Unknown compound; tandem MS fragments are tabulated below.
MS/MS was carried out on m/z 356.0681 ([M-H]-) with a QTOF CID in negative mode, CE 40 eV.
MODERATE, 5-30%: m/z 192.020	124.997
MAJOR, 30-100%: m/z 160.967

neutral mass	357.0759
precursor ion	C14H16Cl2N5O2-
fragments	160.967 C5H3Cl2N2-
formula	C14H17Cl2N5O2
rdbe	8
groups	alcohol, aniline nitrogen, pyridine, aryl chloride
smiles	Cn1c(C2CC(O)C(CNc3ncc(Cl)cc3Cl)C2)n[nH]c1=O
